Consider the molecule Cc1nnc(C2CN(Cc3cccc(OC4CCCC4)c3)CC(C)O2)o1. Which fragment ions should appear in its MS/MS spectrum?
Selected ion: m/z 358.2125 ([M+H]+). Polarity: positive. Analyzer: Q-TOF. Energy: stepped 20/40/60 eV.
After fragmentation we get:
<358.2132, 786> (C20H28N3O3+) | <290.1513, 59> (C15H20N3O3+) | <182.0930, 24> (C8H12N3O2+) | <175.1128, 694> (C12H15O+) | <107.0502, 999> (C7H7O+) | <79.0556, 56> (C6H7+) | <77.0400, 139> (C6H5+)
